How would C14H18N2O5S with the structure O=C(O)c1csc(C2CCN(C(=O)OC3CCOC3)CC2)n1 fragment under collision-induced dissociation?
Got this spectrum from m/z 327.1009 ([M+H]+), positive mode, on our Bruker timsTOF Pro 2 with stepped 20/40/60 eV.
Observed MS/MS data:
239.049;100 327.102;52 221.039;49 213.070;7 121.077;7 196.043;6 165.048;5 178.033;5 257.059;4 195.060;4 132.068;3 71.050;3 309.091;2
CCS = 166.4
